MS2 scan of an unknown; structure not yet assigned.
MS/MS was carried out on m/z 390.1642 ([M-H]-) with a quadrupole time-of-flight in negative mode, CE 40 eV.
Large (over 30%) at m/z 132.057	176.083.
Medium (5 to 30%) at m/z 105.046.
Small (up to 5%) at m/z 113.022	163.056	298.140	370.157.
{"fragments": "176.083 C9H10N3O-, 132.057 C7H6N3-, 105.046 C6H5N2-", "formula": "C20H23F2N3O3", "name": "rac-(5R,7S)-N-[4-(2,4-difluorophenyl)oxan-4-yl]-5,7-dimethyl-1H,4H,5H,7H-pyrano[3,4-c]pyrazole-3-carboxamide", "smiles": "O1C(C)Cc2c(C(=O)NC3(c4ccc(F)cc4F)CCOCC3)n[nH]c2C1C"}
